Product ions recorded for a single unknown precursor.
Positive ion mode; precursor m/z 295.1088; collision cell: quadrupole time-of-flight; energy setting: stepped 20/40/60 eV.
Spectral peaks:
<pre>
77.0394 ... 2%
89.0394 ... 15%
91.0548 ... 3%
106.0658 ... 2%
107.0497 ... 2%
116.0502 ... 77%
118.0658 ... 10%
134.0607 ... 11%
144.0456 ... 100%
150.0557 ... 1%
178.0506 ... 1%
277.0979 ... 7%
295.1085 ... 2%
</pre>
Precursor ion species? [M+H]+
Which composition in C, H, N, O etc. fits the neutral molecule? C17H14N2O3
What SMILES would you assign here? Cc1ccc(C(=O)O)cc1NC(=O)c1cccc2cc[nH]c12
